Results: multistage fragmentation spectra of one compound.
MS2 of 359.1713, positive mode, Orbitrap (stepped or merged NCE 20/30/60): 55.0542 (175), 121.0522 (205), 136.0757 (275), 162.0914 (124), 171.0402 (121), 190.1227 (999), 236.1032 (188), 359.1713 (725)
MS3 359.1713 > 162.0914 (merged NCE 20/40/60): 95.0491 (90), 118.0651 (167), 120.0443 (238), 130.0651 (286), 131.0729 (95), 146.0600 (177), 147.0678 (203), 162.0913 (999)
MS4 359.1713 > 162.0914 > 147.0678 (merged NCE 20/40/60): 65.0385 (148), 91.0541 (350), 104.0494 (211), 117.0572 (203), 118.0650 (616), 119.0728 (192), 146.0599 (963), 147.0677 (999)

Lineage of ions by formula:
C18H23N4O4+ -(C8H11N3O3)-> C10H12NO+ -(CH3)-> C9H9NO+
Adduct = [M+H]+
Formula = C18H22N4O4
Smiles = C1CC(NC(=O)c2cn(C)c(=O)[nH]c2=O)CCN1c1ccccc1OC
